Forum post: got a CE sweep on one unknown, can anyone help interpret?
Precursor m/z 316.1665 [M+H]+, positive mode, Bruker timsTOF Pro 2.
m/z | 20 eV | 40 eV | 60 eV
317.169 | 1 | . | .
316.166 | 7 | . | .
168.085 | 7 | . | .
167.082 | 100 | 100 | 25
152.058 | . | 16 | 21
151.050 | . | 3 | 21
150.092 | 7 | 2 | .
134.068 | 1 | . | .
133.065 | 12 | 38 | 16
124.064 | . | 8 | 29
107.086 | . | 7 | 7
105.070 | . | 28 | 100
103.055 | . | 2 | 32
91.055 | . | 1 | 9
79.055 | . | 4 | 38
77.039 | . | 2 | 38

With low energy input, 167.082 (C8H11N2O2+) is the prominent product ion; with high energy input, 105.070 (C8H9+) is.
Fragments: 167.082 C8H11N2O2+, 152.058 C7H8N2O2+, 151.050 C7H7N2O2+, 133.065 C9H9O+, 124.064 C6H8N2O+, 105.070 C8H9+, 103.055 C8H7+, 77.039 C6H5+
Formula: C17H21N3O3
Smiles: COc1cnc(C(C)(C)NC(=O)c2cc(C)cc(C)c2)[nH]c1=O
Name: N-[2-(5-methoxy-6-oxo-1,6-dihydropyrimidin-2-yl)propan-2-yl]-3,5-dimethylbenzamide
